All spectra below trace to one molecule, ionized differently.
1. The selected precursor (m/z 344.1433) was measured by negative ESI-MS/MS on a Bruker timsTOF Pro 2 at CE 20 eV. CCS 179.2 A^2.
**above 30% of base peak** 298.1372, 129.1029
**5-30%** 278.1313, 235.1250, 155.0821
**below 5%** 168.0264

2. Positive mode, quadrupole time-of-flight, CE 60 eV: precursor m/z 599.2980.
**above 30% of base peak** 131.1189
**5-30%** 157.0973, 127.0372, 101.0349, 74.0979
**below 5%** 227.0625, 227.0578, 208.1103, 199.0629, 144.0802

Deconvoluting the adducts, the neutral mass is 299.1451 from 344.1433 as [M+HCOO]-, 299.1454 from 599.2980 as [2M+H]+.
FORMULA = C14H19F2N3O2
FRAGMENTS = from the [M+HCOO]- precursor, 298.1372 C14H18F2N3O2-; 278.1313 C14H17FN3O2-; 155.0821 C7H11N2O2-; 129.1029 C6H13N2O-
SMILES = CC(C)CNC(=O)CNC(=O)NCc1cc(F)ccc1F
